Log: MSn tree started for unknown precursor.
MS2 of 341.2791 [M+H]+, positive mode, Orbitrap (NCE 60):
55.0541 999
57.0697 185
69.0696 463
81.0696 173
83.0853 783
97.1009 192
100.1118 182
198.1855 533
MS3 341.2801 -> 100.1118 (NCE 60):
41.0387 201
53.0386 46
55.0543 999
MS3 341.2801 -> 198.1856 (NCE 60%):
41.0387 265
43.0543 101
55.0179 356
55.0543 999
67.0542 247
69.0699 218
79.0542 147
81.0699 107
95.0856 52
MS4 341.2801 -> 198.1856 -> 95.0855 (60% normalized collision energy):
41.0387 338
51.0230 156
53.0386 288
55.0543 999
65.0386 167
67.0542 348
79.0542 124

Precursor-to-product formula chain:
C19H37N2O3+ -(C13H23NO3)-> C6H14N+
C19H37N2O3+ -(C7H13NO2)-> C12H24NO+ -(C5H13NO)-> C7H11+
Deduce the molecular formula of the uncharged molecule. C19H36N2O3
Give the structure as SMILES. O=C(O)CCCCCCCCCCCNC(=O)NC1CCCCC1
Proper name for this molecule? CUDA
